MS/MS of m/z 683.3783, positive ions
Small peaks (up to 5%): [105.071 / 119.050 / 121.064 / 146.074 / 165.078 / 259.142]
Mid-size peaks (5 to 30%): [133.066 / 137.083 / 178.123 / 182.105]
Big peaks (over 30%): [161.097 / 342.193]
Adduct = [2M+H]+
Formula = C18H23N5O2
Fragments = 342.193 C18H24N5O2+, 178.123 C11H16NO+, 161.097 C11H13O+, 137.083 C6H9N4+, 133.066 C9H9O+
Smiles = COc1ccccc1C1(CNC(=O)C2Cn3c(C)nnc3CN2)CC1
Name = N-{[1-(2-methoxyphenyl)cyclopropyl]methyl}-3-methyl-5H,6H,7H,8H-[1,2,4]triazolo[4,3-a]pyrazine-6-carboxamide
Instrument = Bruker timsTOF Pro 2
Collision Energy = 60 eV
Ccs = 261.4
